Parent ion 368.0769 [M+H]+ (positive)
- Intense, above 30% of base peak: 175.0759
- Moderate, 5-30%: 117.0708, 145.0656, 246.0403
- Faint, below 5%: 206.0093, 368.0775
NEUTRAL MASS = 367.0690
CANDIDATE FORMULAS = C11H21Cl2F2N3O2S (-0.9 ppm), C11H19FN5O2PS2 (-1.5 ppm), C17H15F2NO4S (+1.7 ppm), C11H24Cl2NO6P (-6.0 ppm); 134 CHNOPSFCl formulas within 10 ppm
FORMULA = C17H15F2NO4S
SMILES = c1(F)cc(F)cc(S(=O)(=O)N2CCCC2c2ccc3c(c2)OCO3)c1
INSTRUMENT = Bruker timsTOF Pro 2
COLLISION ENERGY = 20 eV
CCS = 170.7
